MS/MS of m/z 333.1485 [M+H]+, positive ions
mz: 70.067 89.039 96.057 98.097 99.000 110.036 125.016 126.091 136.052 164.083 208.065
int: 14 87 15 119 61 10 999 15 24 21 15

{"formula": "C17H21ClN4O", "fragments": "125.016 C7H6Cl+; 98.097 C6H12N+; 89.039 C7H5+", "smiles": "CC1NCCCC1C(=O)Nc1nccn1Cc1ccccc1Cl", "instrument": "Bruker timsTOF Pro 2", "collision_energy": "60 eV"}
